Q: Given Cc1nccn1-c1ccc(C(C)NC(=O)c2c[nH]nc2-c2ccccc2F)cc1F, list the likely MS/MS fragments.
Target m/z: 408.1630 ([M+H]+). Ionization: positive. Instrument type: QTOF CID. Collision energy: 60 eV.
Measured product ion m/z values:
strong (>30%): 204.094 203.099
medium (5-30%): 136.056 176.075 189.047 [C10H6FN2O+] 162.072 109.045 [C7H6F+] 115.055 135.061
weak (<5%): 246.104 [C13H13FN3O+] 218.110 161.064 142.065 [C10H8N+] 162.036 [C9H5FNO+] 202.079 135.048
Collision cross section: 201.3
